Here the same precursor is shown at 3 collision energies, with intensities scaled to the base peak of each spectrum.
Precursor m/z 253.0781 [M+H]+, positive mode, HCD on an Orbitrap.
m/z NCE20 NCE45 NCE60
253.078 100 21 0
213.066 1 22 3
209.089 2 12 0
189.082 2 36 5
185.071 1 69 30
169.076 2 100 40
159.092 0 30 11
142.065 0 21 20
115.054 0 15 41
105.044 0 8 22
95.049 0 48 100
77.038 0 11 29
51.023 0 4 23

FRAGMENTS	213.066 C12H9N2O2+; 209.089 C11H11F2N2+; 189.082 C11H10FN2+; 185.071 C11H9N2O+; 169.076 C11H9N2+; 159.092 C10H11N2+; 142.065 C10H8N+; 77.038 C6H5+
FORMULA	C12H10F2N2O2
SMILES	Cc1nn(-c2ccccc2)c(C(F)F)c1C(=O)O
